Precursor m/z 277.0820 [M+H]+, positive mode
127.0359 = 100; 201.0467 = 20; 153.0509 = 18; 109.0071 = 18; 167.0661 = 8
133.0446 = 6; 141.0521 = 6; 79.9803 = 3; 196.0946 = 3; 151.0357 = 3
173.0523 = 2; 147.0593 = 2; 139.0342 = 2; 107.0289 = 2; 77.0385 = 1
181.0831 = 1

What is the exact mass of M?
276.0744
What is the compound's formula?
C11H14F2N2O2S
Fragmentation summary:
167.0661 C10H9F2+; 153.0509 C9H7F2+; 141.0521 C8H7F2+; 133.0446 C9H6F+; 127.0359 C7H5F2+
Which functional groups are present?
sulfonamide; benzene ring; piperidine; aryl fluoride
Report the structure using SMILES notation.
NS(=O)(=O)N1CCCC(c2cc(F)ccc2F)C1
Which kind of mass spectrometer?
Bruker timsTOF Pro 2
Collision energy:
40 eV
Collision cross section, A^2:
160.1
